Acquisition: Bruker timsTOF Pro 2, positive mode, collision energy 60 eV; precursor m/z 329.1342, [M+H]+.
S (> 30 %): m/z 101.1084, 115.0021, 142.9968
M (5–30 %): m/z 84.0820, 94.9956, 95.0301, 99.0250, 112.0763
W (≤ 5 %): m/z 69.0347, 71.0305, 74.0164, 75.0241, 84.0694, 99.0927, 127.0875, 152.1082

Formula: C15H21FN2O3S
Groups: amide, secondary amine, benzene ring, piperazine, aryl fluoride
Smiles: CC1CN(C(=O)CC(C)S(=O)(=O)c2ccc(F)cc2)CCN1
